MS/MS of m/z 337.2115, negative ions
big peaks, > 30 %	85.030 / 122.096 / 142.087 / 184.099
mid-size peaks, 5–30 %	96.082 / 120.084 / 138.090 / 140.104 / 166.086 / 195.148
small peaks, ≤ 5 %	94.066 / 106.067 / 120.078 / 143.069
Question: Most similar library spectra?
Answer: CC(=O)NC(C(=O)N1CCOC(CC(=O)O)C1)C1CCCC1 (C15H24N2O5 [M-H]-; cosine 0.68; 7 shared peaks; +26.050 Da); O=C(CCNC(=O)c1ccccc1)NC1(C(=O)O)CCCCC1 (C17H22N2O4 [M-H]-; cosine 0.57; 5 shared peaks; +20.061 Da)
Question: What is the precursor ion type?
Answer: [M-H]-
Question: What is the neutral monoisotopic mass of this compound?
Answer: 338.2206
Question: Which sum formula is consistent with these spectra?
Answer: C18H30N2O4
Question: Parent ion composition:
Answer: C18H29N2O4-
Question: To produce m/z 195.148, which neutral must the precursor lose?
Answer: C7H10O3
Question: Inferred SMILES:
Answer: CC(=O)NC1(C(=O)N2CC(C)(C)OC3(CCOC3)C2)CCCCC1
Question: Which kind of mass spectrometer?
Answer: Bruker timsTOF Pro 2
Question: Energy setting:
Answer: 40 eV
Question: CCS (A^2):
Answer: 180.7
